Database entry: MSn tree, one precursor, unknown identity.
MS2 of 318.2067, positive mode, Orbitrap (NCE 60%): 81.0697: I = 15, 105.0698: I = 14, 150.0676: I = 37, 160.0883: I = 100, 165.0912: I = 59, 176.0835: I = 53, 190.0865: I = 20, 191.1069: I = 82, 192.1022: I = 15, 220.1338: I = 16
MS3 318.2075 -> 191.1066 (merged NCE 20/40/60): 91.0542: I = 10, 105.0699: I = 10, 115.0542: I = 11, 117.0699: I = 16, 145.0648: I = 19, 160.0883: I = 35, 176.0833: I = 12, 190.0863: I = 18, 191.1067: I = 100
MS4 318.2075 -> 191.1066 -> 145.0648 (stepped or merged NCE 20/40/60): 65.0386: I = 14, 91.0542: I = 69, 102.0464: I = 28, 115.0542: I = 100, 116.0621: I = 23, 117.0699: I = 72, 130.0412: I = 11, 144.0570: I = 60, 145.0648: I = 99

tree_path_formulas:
C19H28NO3+ -(C7H13NO)-> C12H15O2+ -(C2H6O)-> C10H9O+
State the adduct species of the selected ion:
[M+H]+
What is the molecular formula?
C19H27NO3
What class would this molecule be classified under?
Tetrahydroisoquinolines
Report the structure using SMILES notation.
COc1cc2c(cc1OC)C1CC(=O)C(CC(C)C)CN1CC2
